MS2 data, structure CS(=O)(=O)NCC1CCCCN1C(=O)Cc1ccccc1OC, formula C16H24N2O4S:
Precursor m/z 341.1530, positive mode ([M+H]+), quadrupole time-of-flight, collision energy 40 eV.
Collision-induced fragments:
m/z  Relative intensity  annotation
81.0696  3  C6H9+
84.0809  2  C5H10N+
91.0544  55  C7H7+
93.0701  11  C7H9+
98.0966  24  C6H12N+
115.1228  4  C6H15N2+
121.0653  100  C8H9O+
193.1011  66
195.0980  4
246.1487  4  C15H20NO2+
CCS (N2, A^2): 174.1
